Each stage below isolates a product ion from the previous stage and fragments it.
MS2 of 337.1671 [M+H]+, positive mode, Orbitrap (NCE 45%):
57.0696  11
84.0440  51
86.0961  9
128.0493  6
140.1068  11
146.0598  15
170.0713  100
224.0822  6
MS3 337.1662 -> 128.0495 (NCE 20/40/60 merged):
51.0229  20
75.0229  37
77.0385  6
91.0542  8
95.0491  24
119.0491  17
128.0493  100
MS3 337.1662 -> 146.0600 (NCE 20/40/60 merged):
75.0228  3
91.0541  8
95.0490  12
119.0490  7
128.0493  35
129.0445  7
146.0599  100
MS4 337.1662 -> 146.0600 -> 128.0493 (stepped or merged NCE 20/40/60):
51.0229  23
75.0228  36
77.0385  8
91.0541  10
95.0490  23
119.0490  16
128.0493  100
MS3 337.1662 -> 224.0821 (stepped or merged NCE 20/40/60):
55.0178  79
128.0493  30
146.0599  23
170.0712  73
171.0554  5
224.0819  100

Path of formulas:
C19H21N4O2+ -(C10H15N3O2)-> C9H6N+
C19H21N4O2+ -(C6H11NO)-> C13H10N3O+
formula	C19H20N4O2
smiles	C1C(=O)N(CC(C)C)CC1c1nc(-c2nccc3ccccc23)no1
